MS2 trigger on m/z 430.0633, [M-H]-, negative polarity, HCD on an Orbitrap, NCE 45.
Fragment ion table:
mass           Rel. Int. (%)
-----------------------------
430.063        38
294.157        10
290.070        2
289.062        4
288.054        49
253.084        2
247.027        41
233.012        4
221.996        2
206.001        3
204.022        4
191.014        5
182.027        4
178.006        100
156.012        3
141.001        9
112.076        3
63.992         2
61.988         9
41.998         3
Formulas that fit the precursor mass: C20H18ClN3O4S (-0.2 ppm), C21H14ClN7S (-3.3 ppm), C11H19Cl2N7O7 (-4.0 ppm); 146 CHNOPSFCl formulas within 5 ppm
Assigned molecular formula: C20H18ClN3O4S
Indicative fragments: 41.998 = cyanate
Top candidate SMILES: O=C(c1cc(=O)[nH]c2ccc(Cl)cc12)N1CCN(S(=O)(=O)c2ccccc2)CC1
